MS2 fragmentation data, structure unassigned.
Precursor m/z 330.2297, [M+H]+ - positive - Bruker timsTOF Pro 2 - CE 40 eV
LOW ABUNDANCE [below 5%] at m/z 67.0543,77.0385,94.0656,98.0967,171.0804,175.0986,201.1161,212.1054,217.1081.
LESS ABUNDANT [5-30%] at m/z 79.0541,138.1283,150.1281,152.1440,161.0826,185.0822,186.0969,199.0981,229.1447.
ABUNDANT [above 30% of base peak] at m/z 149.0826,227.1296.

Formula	C18H27N5O
Groups	alcohol; tertiary amine; nitrile; piperidine
Smiles	Cc1nnc(N2CCC(O)(CN3CCCCC3)CC2)c(C#N)c1C
Name	3-{4-hydroxy-4-[(piperidin-1-yl)methyl]piperidin-1-yl}-5,6-dimethylpyridazine-4-carbonitrile
